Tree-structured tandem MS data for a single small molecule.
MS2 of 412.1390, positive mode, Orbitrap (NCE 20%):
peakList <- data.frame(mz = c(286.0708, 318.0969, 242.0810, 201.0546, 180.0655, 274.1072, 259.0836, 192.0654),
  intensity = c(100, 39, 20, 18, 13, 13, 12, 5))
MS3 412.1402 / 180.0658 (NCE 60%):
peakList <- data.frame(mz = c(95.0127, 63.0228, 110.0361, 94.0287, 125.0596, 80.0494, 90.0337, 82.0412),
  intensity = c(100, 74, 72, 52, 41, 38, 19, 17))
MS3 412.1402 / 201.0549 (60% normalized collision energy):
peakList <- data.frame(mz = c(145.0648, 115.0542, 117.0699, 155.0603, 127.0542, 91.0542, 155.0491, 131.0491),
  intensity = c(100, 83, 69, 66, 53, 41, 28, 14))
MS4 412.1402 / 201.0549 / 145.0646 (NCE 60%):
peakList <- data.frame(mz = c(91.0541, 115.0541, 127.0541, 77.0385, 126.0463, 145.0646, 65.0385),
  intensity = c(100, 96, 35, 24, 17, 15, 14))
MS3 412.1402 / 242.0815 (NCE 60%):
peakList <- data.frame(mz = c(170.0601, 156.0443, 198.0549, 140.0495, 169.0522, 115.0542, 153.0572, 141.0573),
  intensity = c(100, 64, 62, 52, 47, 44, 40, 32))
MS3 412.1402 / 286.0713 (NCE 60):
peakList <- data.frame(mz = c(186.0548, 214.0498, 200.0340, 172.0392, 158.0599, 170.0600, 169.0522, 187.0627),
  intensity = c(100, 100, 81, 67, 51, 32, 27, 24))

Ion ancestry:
C22H22NO7+, minus C13H12O4 gives C9H10NO3+
C22H22NO7+, minus C10H13NO4 gives C12H9O3+, minus C2O2 gives C10H9O+
C22H22NO7+, minus C8H10O4 gives C14H12NO3+
C22H22NO7+, minus C7H10O2 gives C15H12NO5+
1. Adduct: [M+H]+
2. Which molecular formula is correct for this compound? C22H21NO7
3. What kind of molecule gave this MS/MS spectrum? Benzene and substituted derivatives / Anilides
4. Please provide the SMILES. N(C(=O)c1ccoc1COc1ccccc1)c1cc(OC)c(OC)cc1C(=O)OC
